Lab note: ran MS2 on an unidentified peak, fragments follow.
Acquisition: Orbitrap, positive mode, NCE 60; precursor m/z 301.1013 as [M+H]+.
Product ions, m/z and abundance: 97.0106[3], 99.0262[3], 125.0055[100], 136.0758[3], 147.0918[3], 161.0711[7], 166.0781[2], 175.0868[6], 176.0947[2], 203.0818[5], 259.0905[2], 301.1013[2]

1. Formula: C16H16N2O2S
2. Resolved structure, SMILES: Cc1ccsc1C(=O)Nc1ccc2c(c1)CCC(=O)N2C
